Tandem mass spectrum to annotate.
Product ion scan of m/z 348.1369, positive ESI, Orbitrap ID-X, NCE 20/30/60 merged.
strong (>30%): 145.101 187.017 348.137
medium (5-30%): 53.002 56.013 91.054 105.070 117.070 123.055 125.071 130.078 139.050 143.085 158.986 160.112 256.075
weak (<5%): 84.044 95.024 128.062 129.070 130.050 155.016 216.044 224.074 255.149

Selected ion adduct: [M+H]+
Uncharged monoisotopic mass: 347.1304
What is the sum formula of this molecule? C17H21N3O3S
Output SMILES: Cc1cccc(C2CCCN2S(=O)(=O)c2cnn3c2OCCC3)c1
